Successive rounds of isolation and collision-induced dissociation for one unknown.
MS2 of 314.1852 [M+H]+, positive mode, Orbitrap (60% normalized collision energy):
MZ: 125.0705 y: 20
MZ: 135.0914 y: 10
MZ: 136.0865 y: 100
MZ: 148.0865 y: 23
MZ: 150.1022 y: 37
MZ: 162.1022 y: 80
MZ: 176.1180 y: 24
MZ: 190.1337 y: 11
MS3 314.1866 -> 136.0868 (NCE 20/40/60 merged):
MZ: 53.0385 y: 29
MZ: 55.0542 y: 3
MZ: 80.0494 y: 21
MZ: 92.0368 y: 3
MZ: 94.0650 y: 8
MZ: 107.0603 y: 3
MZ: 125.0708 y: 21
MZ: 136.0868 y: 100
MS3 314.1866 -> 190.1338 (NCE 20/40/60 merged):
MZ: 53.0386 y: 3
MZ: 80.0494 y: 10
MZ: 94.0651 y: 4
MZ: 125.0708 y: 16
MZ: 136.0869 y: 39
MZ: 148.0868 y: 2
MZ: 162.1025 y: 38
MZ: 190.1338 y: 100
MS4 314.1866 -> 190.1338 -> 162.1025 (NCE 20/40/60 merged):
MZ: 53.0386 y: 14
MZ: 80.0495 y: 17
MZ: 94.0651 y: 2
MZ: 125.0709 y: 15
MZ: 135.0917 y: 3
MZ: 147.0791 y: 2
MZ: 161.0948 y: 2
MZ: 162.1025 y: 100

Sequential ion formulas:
C18H24N3O2+ -(C11H14O2)-> C7H10N3+
C18H24N3O2+ -(C7H8O2)-> C11H16N3+ -(C2H4)-> C9H12N3+
{"formula": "C18H23N3O2", "smiles": "COc1ccc(OC2CCN(c3ncc(C)c(C)n3)CC2)cc1"}
